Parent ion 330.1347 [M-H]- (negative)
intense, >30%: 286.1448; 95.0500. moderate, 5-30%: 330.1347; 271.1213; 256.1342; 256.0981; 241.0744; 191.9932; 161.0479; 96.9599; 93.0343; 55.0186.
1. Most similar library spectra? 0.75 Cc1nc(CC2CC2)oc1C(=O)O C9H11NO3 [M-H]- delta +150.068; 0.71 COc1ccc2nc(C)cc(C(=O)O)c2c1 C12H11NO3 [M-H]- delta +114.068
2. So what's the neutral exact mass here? 331.1420
3. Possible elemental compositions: C18H21NO5 (0.0 ppm), C14H17F4N5 (-0.1 ppm), C11H27ClN3O4P (-2.4 ppm), C11H18FN7O4 (+4.7 ppm); 22 CHNOPSFCl formulas within 5 ppm
4. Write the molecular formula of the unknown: C18H21NO5
5. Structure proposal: COc1cc2c(cc1OC)CN(C(C)c1ccc(C(=O)O)o1)CC2
6. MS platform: Orbitrap ID-X, MSn scans merged into one pseudo-MS2
7. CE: NCE 20/30/40/60 merged
